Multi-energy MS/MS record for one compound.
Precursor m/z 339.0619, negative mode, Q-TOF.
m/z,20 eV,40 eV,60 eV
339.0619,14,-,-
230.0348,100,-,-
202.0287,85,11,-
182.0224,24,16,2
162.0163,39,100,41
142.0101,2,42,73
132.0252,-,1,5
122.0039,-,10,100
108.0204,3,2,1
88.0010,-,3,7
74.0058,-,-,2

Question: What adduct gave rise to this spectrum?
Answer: [M-H]-
Question: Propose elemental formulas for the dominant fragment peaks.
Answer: 230.0348 C9H4F4N3-
Question: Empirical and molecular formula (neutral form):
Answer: C13H8F4N6O
Question: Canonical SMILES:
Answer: O=C(Nc1cn[nH]c1)c1nnn(-c2cccc(F)c2)c1C(F)(F)F
